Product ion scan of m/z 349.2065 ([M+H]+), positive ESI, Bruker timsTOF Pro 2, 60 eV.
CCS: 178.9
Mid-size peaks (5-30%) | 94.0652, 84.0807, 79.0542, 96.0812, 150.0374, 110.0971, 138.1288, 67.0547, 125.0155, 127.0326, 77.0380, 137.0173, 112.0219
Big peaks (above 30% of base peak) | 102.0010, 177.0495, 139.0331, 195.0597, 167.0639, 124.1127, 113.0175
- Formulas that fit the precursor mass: C19H34Cl2O (+1.6 ppm), C18H28N4OS (+2.4 ppm), C14H28N4O6 (-4.8 ppm), C11H25FN10S (+6.8 ppm), C9H27F2N8O2P (+8.5 ppm); 30 CHNOPSFCl formulas within 10 ppm
- What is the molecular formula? C18H28N4OS
- Which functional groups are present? amide, tertiary amine, piperidine, pyrrolidine, thiazole
- Resolved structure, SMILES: CN1CCCC1C1CCCN1C(=O)C1CCCN(c2nccs2)C1
